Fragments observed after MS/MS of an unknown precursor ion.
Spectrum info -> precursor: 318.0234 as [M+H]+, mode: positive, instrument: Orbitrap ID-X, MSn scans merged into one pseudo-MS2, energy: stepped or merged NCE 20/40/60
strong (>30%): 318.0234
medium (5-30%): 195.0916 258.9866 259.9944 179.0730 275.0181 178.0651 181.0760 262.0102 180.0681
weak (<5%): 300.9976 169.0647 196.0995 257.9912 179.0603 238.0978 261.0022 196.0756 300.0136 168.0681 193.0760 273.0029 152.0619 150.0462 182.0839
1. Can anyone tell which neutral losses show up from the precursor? CHNO (isocyanic acid) to 275.0181
2. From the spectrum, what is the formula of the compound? C14H12BrN3O
3. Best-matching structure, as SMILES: Nc1ncc(Br)cc1-c1ccc2c(c1)CCNC2=O
